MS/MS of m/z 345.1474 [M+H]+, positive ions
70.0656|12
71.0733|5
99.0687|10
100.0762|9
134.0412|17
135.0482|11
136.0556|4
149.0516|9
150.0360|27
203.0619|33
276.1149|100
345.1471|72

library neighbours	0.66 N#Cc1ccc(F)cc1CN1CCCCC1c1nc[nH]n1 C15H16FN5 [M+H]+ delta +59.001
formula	C16H17FN6O2
smiles	c1ncnn1Cc1ccc(-c2noc(C3CNCC(C)O3)n2)cc1F
instrument	Bruker timsTOF Pro 2
collision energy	20/40/60 eV combined
ccs	195.8
